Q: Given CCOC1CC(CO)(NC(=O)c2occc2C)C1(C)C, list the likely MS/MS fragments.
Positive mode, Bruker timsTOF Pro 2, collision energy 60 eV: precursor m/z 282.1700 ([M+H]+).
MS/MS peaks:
productMz = [109.029, 94.066, 91.055, 81.035, 77.039];
h = [100, 3, 4, 7, 6];
